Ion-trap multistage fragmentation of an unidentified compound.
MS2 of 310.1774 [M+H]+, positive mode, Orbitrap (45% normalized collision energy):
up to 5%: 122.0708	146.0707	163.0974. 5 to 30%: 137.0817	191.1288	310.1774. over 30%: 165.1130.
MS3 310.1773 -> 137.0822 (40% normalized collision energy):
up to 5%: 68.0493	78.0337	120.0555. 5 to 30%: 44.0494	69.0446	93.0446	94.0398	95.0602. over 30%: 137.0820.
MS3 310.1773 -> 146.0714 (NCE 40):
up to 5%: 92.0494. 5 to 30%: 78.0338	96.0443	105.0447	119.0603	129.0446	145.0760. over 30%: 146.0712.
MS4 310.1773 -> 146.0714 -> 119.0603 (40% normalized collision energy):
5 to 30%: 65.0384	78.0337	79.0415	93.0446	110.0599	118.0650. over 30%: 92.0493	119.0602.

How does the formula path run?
C16H20N7+ -(C10H11N3)-> C6H9N4+
C16H20N7+ -(C8H12N4)-> C8H8N3+ -(CHN)-> C7H7N2+
FORMULA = C16H19N7
SMILES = CCNc1ccnc(N2CCN(c3cccnc3C#N)CC2)n1
